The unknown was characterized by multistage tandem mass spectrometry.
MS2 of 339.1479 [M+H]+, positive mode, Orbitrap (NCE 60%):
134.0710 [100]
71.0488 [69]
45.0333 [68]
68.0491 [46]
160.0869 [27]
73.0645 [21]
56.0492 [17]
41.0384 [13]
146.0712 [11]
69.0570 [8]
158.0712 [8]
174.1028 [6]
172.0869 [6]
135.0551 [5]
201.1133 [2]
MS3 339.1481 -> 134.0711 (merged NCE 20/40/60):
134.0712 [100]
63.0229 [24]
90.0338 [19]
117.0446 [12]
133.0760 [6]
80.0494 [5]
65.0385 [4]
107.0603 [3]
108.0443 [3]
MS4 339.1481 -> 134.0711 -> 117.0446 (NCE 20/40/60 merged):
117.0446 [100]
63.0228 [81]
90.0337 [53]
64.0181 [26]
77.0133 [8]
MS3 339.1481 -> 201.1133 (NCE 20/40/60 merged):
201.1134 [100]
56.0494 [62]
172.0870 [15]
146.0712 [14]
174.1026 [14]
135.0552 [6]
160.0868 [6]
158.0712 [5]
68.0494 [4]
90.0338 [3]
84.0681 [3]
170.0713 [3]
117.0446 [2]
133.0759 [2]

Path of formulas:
C15H23N4O3S+ -(C8H15NO3S)-> C7H8N3+ -(H3N)-> C7H5N2+
C15H23N4O3S+ -(C4H10O3S)-> C11H13N4+
formula: C15H22N4O3S
smiles: COCCCS(=O)(=O)N1CCN(c2nccc(C)c2C#N)CC1
